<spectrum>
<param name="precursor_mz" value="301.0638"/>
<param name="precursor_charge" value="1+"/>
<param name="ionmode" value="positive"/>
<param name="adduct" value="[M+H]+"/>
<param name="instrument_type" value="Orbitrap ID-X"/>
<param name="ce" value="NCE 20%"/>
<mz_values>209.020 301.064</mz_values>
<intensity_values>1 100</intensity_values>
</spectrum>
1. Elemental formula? C13H14F2N2S2
2. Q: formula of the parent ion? C13H15F2N2S2+
3. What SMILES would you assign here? CSc1cccc2sc(N3CCC(F)(F)CC3)nc12
